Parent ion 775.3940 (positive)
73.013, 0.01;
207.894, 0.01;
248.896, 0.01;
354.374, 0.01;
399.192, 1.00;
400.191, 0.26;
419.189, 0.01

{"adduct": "[2M+Na]+", "formula": "C21H24N6O", "precursor_ion": "C42H48N12NaO2+", "smiles": "CC1CCN(C(=O)c2ccc(-n3cncn3)nc2)CCN1Cc1ccccc1", "instrument": "Bruker timsTOF Pro 2", "collision_energy": "20 eV", "ccs": "267.9"}
